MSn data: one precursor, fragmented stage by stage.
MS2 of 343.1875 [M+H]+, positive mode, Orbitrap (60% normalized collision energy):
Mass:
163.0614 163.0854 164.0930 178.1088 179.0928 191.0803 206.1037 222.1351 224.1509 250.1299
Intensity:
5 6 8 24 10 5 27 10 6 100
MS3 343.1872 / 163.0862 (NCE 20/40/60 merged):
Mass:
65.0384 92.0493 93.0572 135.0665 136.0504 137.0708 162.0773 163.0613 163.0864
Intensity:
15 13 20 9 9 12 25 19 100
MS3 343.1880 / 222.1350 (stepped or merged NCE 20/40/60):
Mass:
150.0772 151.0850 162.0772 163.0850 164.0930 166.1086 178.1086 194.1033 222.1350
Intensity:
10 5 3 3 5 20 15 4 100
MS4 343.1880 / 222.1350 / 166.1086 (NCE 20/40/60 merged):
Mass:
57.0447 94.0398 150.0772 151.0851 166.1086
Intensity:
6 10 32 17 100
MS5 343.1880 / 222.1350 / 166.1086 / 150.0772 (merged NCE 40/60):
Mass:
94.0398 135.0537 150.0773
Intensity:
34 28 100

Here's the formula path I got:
C17H23N6O2+, minus C7H7NO gives C10H16N5O+, minus C3H4O gives C7H12N5+, minus CH4 gives C6H8N5+
formula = C17H22N6O2
smiles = CN(C)c1nc(N2CCOCC2)ncc1NC(=O)Nc1ccccc1
